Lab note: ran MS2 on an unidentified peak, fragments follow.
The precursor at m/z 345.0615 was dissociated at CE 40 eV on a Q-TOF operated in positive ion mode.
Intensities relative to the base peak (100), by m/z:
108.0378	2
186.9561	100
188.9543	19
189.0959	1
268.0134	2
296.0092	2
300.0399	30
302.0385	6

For [M+H]+ the neutral molecule weighs 345.0615 - 1.0073 = 344.0542.
The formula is C14H18BrFN2O2 (+1.9 ppm, RDBE 6).
Candidate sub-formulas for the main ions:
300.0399 C13H16BrFNO+, loss of formamide (or NH3 + CO) (CH3NO)
186.9561 C7H5BrF+, loss of C7H14N2O2
Fragment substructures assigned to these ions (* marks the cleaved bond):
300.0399 *C1(COC)CCCN1Cc1cccc(Br)c1F
186.9561 *Cc1cccc(Br)c1F
Everything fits COCC1(C(N)=O)CCCN1Cc1cccc(Br)c1F, a C14H18BrFN2O2 molecule.
